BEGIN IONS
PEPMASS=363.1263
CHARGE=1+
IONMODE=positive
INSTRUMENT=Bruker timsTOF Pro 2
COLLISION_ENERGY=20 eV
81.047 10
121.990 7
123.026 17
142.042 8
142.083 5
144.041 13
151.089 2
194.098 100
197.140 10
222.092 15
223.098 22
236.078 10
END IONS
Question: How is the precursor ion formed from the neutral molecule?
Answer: [M+H]+
Question: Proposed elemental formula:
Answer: C19H20ClFN2O2
Question: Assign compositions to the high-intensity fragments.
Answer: 223.098 C12H16ClN2+; 222.092 C12H13FNO2+; 194.098 C11H13FNO+; 142.042 C7H9ClN+; 123.026 C7H4FO+
Question: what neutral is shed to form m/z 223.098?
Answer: C7H5FO2
Question: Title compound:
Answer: (2S)-N-[(3-chlorophenyl)methyl]-2-[(2-fluorophenyl)formamido]-3-methylbutanamide
Question: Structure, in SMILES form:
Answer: C(NC(=O)c1ccccc1F)(C(=O)NCc1cccc(Cl)c1)C(C)C
